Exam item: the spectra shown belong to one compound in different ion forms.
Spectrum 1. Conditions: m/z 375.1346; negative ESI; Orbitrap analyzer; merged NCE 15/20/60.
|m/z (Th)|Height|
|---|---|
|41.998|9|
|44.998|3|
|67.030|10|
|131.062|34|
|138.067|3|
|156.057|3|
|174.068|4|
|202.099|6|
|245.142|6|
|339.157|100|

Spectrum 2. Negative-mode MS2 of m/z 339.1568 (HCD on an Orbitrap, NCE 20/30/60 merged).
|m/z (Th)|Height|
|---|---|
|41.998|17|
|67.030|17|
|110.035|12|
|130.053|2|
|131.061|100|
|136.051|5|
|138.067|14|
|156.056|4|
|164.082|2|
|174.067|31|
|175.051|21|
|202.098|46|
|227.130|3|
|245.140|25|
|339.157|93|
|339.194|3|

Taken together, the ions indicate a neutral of 340.1652 from 375.1346 as [M+Cl]-, 340.1641 from 339.1568 as [M-H]-.
Give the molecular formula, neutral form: C17H20N6O2. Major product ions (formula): from the [M+Cl]- precursor, 339.157 C17H19N6O2-, 245.142 C13H17N4O-, 131.062 C8H7N2-, 67.030 C3H3N2-, 41.998 CNO-. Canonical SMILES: CCN(CCNC(=O)c1ccn[nH]1)C(=O)c1cc(C)cc2cn[nH]c12.
